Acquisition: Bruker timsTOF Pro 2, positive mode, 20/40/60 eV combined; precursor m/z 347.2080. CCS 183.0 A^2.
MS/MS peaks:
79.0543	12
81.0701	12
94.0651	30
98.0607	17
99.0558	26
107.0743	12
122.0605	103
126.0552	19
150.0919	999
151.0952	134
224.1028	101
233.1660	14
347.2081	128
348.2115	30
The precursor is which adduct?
[M+H]+
Give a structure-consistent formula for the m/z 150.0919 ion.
C9H12NO+
What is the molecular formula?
C18H26N4O3
Equivalents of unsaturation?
8
Compound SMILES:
CCn1c(C)cc(C(=O)N(C)C2COCC2Oc2cnn(C)c2)c1C
